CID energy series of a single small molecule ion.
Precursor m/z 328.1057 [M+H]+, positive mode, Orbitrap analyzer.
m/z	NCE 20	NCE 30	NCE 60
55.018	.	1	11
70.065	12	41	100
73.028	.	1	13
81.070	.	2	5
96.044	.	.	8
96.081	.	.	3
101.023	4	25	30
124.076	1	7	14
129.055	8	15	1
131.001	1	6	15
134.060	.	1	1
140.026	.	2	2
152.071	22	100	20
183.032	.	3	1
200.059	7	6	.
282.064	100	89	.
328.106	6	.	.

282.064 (C12H13ClN3O3+) rules the low-energy spectrum, and 70.065 (C4H8N+) rules the high-energy one.
Q: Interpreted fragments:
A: 282.064 C12H13ClN3O3+; 152.071 C8H10NO2+; 131.001 C4H4ClN2O+; 129.055 C6H9O3+; 124.076 C7H10NO+; 101.023 C4H5O3+; 73.028 C3H5O2+; 70.065 C4H8N+
Q: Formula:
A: C14H18ClN3O4
Q: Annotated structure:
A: CCOC(=O)CCC(=O)N1CCC(Oc2ncc(Cl)cn2)C1
